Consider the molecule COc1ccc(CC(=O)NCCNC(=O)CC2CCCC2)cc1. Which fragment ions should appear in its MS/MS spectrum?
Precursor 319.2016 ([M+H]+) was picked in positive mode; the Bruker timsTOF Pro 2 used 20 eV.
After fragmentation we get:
ABUNDANT (> 30 %)	192.103 [C11H14NO2+],209.129 [C11H17N2O2+],191.119 [C11H15N2O+],154.124 [C9H16NO+]
LESS ABUNDANT (5–30 %)	319.203 [C18H27N2O3+],171.150 [C9H19N2O+],153.139 [C9H17N2+],121.066 [C8H9O+]
LOW ABUNDANCE (≤ 5 %)	83.087 [C6H11+]
